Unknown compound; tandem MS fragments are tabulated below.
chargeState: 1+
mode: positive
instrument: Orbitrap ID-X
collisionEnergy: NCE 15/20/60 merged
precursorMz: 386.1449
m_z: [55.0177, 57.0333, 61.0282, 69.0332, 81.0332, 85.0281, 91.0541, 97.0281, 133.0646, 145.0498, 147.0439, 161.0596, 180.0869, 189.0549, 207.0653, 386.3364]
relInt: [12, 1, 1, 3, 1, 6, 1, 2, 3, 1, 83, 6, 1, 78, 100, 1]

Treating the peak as [M+NH4]+ leaves a neutral of 386.1449 - 18.0338 = 368.1111 Da.
For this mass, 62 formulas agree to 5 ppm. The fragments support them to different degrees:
C12H17N8O4P +0.1 ppm, 100%
C17H20O9 +0.9 ppm, 100%
C18H24O4S2 -1.4 ppm, 100%
C18H16N4O5 -2.7 ppm, 100%
Tie-break: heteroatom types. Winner C17H20O9 (+0.9 ppm, RDBE 8); runner-up C18H24O4S2 needs more element kinds.
Fragment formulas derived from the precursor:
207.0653 C11H11O4+, loss of C6H13NO5
189.0549 C11H9O3+, loss of C6H15NO6
161.0596 C10H9O2+, loss of C7H15NO7
147.0439 C9H7O2+, loss of C8H17NO7
133.0646 C9H9O+, loss of C8H15NO8
85.0281 C4H5O2+, loss of C13H19NO7
55.0177 C3H3O+, loss of C14H21NO8
Matched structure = Cnidioside A, C17H20O9, O=C(O)CCc1cc2ccoc2cc1OC1OC(CO)C(O)C(O)C1O
Which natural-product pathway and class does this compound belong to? Shikimates and Phenylpropanoids > Coumarins
Where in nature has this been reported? Ruta graveolens
